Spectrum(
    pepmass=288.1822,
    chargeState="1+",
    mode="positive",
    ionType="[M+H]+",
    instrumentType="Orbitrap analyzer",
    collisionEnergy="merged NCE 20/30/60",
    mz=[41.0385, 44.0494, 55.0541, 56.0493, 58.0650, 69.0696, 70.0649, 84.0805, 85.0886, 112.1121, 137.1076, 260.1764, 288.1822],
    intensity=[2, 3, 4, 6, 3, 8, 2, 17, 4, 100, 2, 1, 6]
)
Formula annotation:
C15H21N5O
Can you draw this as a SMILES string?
OCc1cccc(-c2cn(CCN3CCCCC3)nn2)n1
